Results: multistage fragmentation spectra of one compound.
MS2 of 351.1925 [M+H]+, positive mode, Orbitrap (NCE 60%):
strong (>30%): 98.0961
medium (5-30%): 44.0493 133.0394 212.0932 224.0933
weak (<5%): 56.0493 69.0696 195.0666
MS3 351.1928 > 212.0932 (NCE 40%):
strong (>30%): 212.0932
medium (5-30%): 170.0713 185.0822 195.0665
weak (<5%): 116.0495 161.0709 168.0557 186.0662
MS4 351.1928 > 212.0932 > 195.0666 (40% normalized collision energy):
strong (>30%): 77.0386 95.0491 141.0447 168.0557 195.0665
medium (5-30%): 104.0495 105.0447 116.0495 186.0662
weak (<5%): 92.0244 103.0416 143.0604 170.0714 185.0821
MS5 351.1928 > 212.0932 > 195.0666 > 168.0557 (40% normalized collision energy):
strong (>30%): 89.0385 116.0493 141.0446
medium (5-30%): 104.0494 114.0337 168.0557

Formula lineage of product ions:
C19H23N6O+ -(C8H13NO)-> C11H10N5+ -(H3N)-> C11H7N4+ -(CHN)-> C10H6N3+
- Chemical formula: C19H22N6O
- Structure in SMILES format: CC(=O)N1CCC(CNc2ncnc3c2ncn3-c2ccccc2)CC1
- Name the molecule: 1-(4-{[(9-phenyl-9H-purin-6-yl)amino]methyl}piperidin-1-yl)ethan-1-one
